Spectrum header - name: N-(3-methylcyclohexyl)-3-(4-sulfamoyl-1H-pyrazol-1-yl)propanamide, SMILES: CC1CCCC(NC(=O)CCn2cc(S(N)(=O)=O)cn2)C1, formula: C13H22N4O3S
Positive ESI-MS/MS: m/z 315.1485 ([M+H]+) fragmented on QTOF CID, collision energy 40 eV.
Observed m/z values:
{"x": [69.0702, 72.0448, 93.0453, 95.0603, 95.0860, 97.1020, 112.1131, 114.9968, 121.0404, 123.0558, 130.9915, 149.0013, 168.1390, 187.0175, 202.0286], "rel": [6, 100, 4, 3, 11, 50, 5, 17, 30, 2, 4, 5, 54, 6, 19], "ann": ["C5H9+", "C3H6NO+", "C5H5N2+", "C5H7N2+", "C7H11+", "C7H13+", "C7H14N+", "C3H3N2OS+", "C6H5N2O+", "C6H7N2O+", "C3H3N2O2S+", "", "C10H18NO+", "C6H7N2O3S+", "C6H8N3O3S+"]}
Ion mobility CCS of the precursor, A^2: 183.7
